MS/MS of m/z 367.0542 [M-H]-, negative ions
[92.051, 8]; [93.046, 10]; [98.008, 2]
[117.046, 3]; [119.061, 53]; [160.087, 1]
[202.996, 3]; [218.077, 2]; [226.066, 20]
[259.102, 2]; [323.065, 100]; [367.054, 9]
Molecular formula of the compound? C14H16N4O4S2. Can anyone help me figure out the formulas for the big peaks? 323.065 C13H15N4O2S2-, 226.066 C9H12N3O2S-, 119.061 C7H7N2-. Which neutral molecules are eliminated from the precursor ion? CO2 (carbon dioxide) to 323.065. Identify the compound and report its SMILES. Cc1nc(S(=O)(=O)N2CCN(c3ncccc3C(=O)O)CC2)cs1. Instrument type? Bruker timsTOF Pro 2. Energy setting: 20/40/60 eV combined. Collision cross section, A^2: 179.9.
